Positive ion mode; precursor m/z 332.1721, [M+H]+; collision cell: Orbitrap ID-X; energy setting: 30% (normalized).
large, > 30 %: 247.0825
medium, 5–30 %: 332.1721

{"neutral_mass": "331.1644", "formula": "C16H21N5O3", "precursor_ion": "C16H22N5O3+", "groups": "tertiary amine; piperidine; imidazole; pyrimidine", "smiles": "c1(=O)n(CCN2CCCCC2)c(=O)c2c(nc3oc(C)cn32)n1C", "name": "1,7-dimethyl-3-(2-(piperidin-1-yl)ethyl)oxazolo[2,3-f]purine-2,4(1H,3H)-dione"}
